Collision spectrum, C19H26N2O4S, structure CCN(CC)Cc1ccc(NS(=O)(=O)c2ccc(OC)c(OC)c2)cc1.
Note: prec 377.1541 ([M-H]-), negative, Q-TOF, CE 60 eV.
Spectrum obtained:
107.0150[18];122.0373[68] [C7H6O2-];123.0085[12];137.0606[55] [C8H9O2-];183.0687[34];201.0215[53] [C8H9O4S-];210.0544[13];211.0634[100]
Ion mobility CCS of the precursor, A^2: 197.2
